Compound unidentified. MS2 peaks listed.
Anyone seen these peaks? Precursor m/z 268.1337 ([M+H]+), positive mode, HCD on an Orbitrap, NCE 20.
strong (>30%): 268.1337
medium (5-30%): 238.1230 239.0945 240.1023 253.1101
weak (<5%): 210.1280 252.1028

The [M+H]+ assignment implies a neutral mass of 268.1337 - 1.0073 = 267.1264 Da.
Filtering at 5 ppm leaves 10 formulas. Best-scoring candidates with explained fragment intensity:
C9H19ClFN5O +0.8 ppm, 95%
C8H19FN5O2P +1.4 ppm, 100%
C17H17NO2 +1.9 ppm, 100%
C7H15F2N7O2 +3.3 ppm, 96%
Fragment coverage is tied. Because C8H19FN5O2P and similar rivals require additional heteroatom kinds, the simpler C17H17NO2 is chosen (+1.9 ppm; RDBE 10).
MS2 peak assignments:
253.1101 C16H15NO2+, loss of a methyl radical (CH3)
240.1023 C15H14NO2+, loss of ethylene (C2H4)
239.0945 C15H13NO2+, loss of C2H5
238.1230 C16H16NO+, loss of formaldehyde (CH2O)
Final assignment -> HLY78, C17H17NO2, CCc1cccc2c1N(C)Cc1cc3c(cc1-2)OCO3
